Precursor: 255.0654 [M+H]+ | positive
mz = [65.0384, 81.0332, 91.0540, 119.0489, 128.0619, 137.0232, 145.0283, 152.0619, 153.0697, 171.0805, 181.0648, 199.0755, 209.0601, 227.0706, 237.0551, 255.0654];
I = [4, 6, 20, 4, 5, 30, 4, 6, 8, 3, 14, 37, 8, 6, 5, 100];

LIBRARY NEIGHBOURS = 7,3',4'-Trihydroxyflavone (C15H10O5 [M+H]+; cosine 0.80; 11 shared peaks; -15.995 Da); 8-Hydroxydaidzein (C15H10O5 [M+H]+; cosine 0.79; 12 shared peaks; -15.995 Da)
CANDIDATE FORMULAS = C15H10O4 (+0.8 ppm), C8H16ClN2O3P (-2.3 ppm), C7H14N2O6S (+3.4 ppm); 15 CHNOPSFCl formulas within 5 ppm
FORMULA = C15H10O4
NP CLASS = Shikimates and Phenylpropanoids; Flavonoids; Aurones
GROUPS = ketone, phenol, benzene ring
NAME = Hispidol
SMILES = O=C1C(=Cc2ccc(O)cc2)Oc2cc(O)ccc21
INSTRUMENT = Orbitrap ID-X
COLLISION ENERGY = stepped or merged NCE 20/45/60
